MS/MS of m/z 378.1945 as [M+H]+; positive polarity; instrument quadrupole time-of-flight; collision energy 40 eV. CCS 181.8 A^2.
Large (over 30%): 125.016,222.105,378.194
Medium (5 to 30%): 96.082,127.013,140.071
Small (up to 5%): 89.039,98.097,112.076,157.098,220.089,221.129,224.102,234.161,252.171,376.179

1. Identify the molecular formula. C20H28ClN3O2
2. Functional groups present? amide; lactam; tertiary amine; benzene ring; piperidine; aryl chloride
3. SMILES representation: CN1CCC(C(=O)NCC2CCN(Cc3ccccc3Cl)CC2)CC1=O
4. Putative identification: N-({1-[(2-chlorophenyl)methyl]piperidin-4-yl}methyl)-1-methyl-2-oxopiperidine-4-carboxamide
